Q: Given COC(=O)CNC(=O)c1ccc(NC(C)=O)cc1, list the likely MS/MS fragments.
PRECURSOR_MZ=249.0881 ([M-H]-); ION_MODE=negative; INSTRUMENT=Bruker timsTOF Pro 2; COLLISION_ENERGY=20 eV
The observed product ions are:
MINOR (<5%) | 133.0532 134.0600
MODERATE (5-30%) | 173.0708 207.0759
MAJOR (>30%) | 147.0571 189.0676 217.0622 249.0884
Ion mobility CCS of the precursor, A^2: 163.3
